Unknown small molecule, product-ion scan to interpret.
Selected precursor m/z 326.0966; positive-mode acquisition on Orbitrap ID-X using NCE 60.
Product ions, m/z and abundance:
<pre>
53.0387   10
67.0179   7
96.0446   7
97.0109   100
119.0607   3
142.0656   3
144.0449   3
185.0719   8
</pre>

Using [M+H]+, the arithmetic 326.0966 - 1.0073 gives 325.0893 Da for M.
At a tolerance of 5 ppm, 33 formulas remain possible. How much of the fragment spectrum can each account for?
C14H16FN3O3S -1.0 ppm, 100%
C9H17ClFN7OS +1.7 ppm, 98%
C8H17FN7O2PS +2.2 ppm, 100%
C17H15N3O2S +2.5 ppm, 100%
Coverage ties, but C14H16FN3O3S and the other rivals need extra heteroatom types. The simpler C17H15N3O2S is right (+2.5 ppm; RDBE 12).
The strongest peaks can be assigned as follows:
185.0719 C11H9N2O+, loss of C6H7NOS
119.0607 C7H7N2+, loss of C10H9NO2S
97.0109 C5H5S+, loss of C12H11N3O2
96.0446 C5H6NO+, loss of C12H10N2OS
67.0179 C4H3O+, loss of C13H13N3OS
53.0387 C4H5+, loss of C13H11N3O2S
Possible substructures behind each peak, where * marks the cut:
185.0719 *CC(C*)c1nc(-c2ccccc2)no1
97.0109 *Cc1cccs1
96.0446 *CN1CC(*)CC1=O
Compound: O=C1CC(c2nc(-c3ccccc3)no2)CN1Cc1cccs1; Formula: C17H15N3O2S
